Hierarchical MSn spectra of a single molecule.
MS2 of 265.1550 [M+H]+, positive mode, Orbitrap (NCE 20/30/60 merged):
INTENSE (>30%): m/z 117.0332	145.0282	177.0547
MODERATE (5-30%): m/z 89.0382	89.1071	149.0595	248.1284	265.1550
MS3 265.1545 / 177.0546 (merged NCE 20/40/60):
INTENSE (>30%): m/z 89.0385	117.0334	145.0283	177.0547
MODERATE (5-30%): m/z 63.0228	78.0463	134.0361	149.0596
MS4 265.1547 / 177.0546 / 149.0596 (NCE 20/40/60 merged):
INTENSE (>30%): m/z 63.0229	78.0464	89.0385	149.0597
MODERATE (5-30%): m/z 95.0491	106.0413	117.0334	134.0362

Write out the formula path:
C14H21N2O3+, minus C4H12N2 gives C10H9O3+, minus CO gives C9H9O2+
Which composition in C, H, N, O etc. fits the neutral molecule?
C14H20N2O3
So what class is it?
Cinnamic acids and derivatives
Assigned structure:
COc1cc(C=CC(=O)NCCCCN)ccc1O
Compound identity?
Feruloylputrescine
